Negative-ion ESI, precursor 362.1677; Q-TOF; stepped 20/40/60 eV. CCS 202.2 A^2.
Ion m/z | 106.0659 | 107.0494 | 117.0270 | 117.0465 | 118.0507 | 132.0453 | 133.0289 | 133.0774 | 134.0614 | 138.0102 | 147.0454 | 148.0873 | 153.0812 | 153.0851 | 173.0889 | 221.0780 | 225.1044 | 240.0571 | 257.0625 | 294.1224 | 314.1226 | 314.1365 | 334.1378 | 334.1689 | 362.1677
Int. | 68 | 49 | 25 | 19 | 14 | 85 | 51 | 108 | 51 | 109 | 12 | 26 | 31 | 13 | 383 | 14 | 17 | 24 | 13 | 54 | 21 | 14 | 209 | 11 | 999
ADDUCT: [M-H]-
NEUTRAL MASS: 363.1758
PRECURSOR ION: C19H22F2N3O2-
FRAGMENTS: 334.1378 C17H18F2N3O2-; 173.0889 C8H11F2N2-; 138.0102 C5HFN3O-
NEUTRAL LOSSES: C2H4 (ethylene) to 334.1378
FORMULA: C19H23F2N3O2
RDBE: 9
GROUPS: amide, benzene ring, pyrazole
SMILES: Cc1cccc2c1OCCC2NC(=O)c1cnn(CC(C)C)c1C(F)F
